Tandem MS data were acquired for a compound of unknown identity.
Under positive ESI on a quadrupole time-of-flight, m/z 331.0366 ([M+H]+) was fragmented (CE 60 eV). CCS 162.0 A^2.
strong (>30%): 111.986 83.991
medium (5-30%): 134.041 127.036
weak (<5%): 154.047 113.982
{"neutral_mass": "330.0286", "precursor_ion": "C13H10F3N2O3S+", "fragments": "83.991 C3H2NS+", "formula": "C13H9F3N2O3S", "rdbe": "9", "groups": "carboxylic acid; amide; benzene ring; thiazole; trifluoromethyl", "name": "2-[(1,3-thiazol-4-yl)formamido]-2-[2-(trifluoromethyl)phenyl]acetic acid", "smiles": "O=C(NC(C(=O)O)c1ccccc1C(F)(F)F)c1cscn1"}
